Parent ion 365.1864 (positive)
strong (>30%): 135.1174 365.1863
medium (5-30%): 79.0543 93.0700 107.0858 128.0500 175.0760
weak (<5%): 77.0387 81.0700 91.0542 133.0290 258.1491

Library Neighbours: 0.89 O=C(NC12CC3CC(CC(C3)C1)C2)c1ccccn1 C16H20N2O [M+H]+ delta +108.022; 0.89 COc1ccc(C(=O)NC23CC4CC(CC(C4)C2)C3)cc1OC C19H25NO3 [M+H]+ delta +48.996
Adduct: [M+H]+
Neutral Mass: 364.1787
Candidate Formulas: C22H24N2O3 (+1.2 ppm), C20H21FN6 (-5.6 ppm), C9H26F2N8O3S (-7.0 ppm), C18H20N8O (+8.6 ppm); 62 CHNOPSFCl formulas within 10 ppm
Formula: C22H24N2O3
Fragments: 175.0760 C11H11O2+, 135.1174 C10H15+, 128.0500 C9H6N+, 107.0858 C8H11+, 93.0700 C7H9+
Diagnostic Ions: 77.0387 = phenyl
Smiles: O=C(COC(=O)c1ccc2ccccc2n1)NC12CC3CC(CC(C3)C1)C2
Instrument: Bruker timsTOF Pro 2
Collision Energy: 20/40/60 eV combined
Ccs: 191.4
